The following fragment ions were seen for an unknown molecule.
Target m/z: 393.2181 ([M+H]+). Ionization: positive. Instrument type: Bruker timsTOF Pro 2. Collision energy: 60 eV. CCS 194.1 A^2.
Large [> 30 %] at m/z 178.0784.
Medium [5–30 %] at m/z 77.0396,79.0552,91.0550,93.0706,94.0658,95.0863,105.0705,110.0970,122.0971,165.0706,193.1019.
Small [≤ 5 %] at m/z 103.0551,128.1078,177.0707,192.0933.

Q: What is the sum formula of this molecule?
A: C24H28N2O3
Q: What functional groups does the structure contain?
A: alcohol, urea, benzene ring
Q: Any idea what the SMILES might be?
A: O=C(NCC12CC(CO)(CCO1)C2)NC1CCc2ccc(-c3ccccc3)cc21
